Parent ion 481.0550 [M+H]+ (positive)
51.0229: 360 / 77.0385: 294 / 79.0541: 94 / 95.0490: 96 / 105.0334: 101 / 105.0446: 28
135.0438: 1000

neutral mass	480.0483
formula	C20H20N2O6S3
fragments	135.0438 C8H7O2+; 105.0334 C7H5O+; 77.0385 C6H5+
smiles	CCS(=O)(=O)c1nc(S(=O)(=O)c2ccc(C)cc2)c(NCc2ccc3c(c2)OCO3)s1
instrument	Orbitrap ID-X, MSn scans merged into one pseudo-MS2
collision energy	NCE 15/20/40/60 merged
